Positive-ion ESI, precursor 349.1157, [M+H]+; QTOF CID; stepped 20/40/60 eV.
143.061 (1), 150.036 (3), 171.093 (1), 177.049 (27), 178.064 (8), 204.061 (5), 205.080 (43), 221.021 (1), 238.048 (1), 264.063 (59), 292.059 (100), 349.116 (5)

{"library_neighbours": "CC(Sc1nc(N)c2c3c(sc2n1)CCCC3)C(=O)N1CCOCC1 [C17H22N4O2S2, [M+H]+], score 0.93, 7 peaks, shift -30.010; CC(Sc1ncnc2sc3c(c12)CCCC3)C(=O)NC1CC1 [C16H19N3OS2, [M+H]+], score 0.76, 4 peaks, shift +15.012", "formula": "C16H20N4OS2", "precursor_ion": "C16H21N4OS2+", "rdbe": "9", "groups": "amide, thioether, thiophene, pyrimidine", "smiles": "CC(Sc1nc(N)c2c3c(sc2n1)CCCC3)C(=O)NC1CC1"}
